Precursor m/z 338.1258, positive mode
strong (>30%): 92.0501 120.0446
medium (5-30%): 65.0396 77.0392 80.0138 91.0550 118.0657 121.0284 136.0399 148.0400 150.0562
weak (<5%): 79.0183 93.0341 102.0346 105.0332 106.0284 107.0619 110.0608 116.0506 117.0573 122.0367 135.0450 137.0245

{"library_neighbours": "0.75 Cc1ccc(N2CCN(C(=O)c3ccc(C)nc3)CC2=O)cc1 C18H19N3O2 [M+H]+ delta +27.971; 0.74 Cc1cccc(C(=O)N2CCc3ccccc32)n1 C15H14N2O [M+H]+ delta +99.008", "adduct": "[M+H]+", "neutral_mass": "337.1175", "candidate_formulas": "C17H15N5O3 (+3.1 ppm), C9H19F4N5O2S (-3.1 ppm), C17H18ClF2N3 (+8.3 ppm), C14H16F5N3O (-8.4 ppm), C11H20ClN5O5 (+9.6 ppm); 58 CHNOPSFCl formulas within 10 ppm", "formula": "C17H15N5O3", "smiles": "Cc1ccccc1-c1nnn(CC(=O)Nc2ccc3c(c2)OCO3)n1", "instrument": "Bruker timsTOF Pro 2", "collision_energy": "60 eV", "ccs": "185.7"}
